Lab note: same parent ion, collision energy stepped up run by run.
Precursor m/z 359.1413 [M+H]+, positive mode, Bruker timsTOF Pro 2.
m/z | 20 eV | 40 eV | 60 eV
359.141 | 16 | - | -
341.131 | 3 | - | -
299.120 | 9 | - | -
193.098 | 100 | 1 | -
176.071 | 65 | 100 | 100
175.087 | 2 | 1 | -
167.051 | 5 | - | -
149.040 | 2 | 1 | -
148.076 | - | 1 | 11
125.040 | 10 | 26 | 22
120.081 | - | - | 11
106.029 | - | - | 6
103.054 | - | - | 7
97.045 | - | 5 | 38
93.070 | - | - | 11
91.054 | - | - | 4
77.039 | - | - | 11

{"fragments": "148.076 C9H10NO+, 120.081 C8H10N+, 97.045 C6H6F+, 77.039 C6H5+", "formula": "C19H19FN2O4", "smiles": "O=C(O)CC(NC(=O)c1cc2c([nH]c1=O)CCCC2)c1ccc(F)cc1"}
